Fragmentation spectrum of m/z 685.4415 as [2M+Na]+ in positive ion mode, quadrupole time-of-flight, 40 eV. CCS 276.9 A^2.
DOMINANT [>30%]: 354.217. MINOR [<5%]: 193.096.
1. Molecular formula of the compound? C19H29N3O2
2. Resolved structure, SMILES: CCC(C)NC(=O)C(C)NC(=O)N1CC(c2ccccc2)CC1C
